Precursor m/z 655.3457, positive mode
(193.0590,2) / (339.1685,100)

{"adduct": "[2M+Na]+", "formula": "C18H24N2O3", "precursor_ion": "C36H48N4NaO6+", "rdbe": "8", "smiles": "Cc1ccc(C)c(C2CCCN2C(=O)CN2CCOCC2=O)c1", "name": "4-{2-[2-(2,5-dimethylphenyl)pyrrolidin-1-yl]-2-oxoethyl}morpholin-3-one", "instrument": "Bruker timsTOF Pro 2", "collision_energy": "60 eV", "ccs": "257.4"}
